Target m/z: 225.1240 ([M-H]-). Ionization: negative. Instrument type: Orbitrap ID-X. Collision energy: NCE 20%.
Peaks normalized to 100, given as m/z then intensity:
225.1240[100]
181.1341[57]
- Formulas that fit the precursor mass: C9H20F2N2S (-1.1 ppm), C6H19ClN6O (+1.7 ppm), C11H18N2O3 (-2.1 ppm)
- What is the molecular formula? C11H18N2O3
- Propose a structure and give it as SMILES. O=C(O)C1CCCN(C(=O)N2CCCC2)C1
